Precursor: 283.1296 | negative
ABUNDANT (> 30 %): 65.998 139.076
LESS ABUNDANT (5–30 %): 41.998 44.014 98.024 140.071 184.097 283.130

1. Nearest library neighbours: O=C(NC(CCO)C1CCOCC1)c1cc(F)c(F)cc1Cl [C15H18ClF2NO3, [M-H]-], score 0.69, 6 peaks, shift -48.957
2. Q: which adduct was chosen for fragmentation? [M-H]-
3. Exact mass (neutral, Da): 284.1372
4. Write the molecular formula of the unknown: C13H20N2O5
5. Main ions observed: 184.097 C9H14NO3-; 140.071 C7H10NO2-; 139.076 C8H11O2-; 65.998 C3NO-; 41.998 CNO-
6. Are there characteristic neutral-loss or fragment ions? 41.998 = cyanate
7. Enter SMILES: C(O)CC(NC(=O)c1cc(OC)no1)C1CCOCC1
8. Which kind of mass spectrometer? Orbitrap ID-X
9. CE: 20% (normalized)
